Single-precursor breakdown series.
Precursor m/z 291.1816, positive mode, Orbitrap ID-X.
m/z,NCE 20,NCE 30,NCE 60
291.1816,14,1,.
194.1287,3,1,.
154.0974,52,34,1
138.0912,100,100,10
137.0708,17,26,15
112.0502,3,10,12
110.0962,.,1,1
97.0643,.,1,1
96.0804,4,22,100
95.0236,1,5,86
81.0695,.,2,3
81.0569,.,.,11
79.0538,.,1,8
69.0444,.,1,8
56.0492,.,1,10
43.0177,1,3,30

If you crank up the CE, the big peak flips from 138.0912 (C8H12NO+) to 96.0804 (C6H10N+).
Adduct: [M+H]+
Fragments: 154.0974 C7H12N3O+; 138.0912 C8H12NO+; 137.0708 C7H9N2O+; 112.0502 C4H6N3O+; 96.0804 C6H10N+; 95.0236 C4H3N2O+; 56.0492 C3H6N+
Formula: C15H22N4O2
Smiles: Cc1noc(C)c1C(C)(C)NC(=O)c1cnn(C(C)C)c1
